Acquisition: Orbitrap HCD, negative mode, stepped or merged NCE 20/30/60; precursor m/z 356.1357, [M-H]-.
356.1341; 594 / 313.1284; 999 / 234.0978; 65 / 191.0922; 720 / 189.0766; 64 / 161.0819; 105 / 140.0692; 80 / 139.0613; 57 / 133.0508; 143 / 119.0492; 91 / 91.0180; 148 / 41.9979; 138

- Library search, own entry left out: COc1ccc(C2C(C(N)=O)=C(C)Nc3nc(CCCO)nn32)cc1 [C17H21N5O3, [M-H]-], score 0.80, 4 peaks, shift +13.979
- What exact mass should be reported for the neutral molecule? 357.1437
- Provide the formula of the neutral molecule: C17H19N5O4
- Motif-indicating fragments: 41.9979 = cyanate
- Identify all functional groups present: amide, alcohol, benzene ring
- Annotation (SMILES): CC1=C(C(N)=O)C(c2ccc3c(c2)OCO3)n2nc(CCCO)nc2N1
